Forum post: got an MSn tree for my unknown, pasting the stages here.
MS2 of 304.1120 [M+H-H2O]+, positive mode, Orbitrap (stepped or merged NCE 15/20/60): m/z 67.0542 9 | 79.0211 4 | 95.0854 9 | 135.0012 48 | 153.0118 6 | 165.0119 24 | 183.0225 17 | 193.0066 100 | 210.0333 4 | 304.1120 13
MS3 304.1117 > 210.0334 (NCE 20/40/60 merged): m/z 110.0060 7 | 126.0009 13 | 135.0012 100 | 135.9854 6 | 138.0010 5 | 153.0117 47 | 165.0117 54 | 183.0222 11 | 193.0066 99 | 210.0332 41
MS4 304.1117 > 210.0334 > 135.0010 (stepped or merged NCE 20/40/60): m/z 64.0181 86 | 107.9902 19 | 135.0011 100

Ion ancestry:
C15H18N3O2S+ -(C7H10)-> C8H8N3O2S+ -(C2H5NO2)-> C6H3N2S+
Give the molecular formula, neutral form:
C15H19N3O3S
2D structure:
O=C(Cn1cnc2sccc2c1=O)NCC1(O)CCCCC1
